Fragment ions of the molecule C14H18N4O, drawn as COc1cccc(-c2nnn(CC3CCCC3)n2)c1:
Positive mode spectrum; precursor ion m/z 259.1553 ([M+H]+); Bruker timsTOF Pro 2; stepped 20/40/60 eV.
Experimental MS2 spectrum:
**Big peaks (> 30 %)** 134.0598 / 149.0717 / 177.0781
**Mid-size peaks (5–30 %)** 77.0396 / 78.0473 / 91.0514 / 108.0576 / 120.0576 / 259.1560
**Small peaks (≤ 5 %)** 83.0867 / 92.0265 / 106.0532 / 107.0500 / 119.0374 / 119.0499
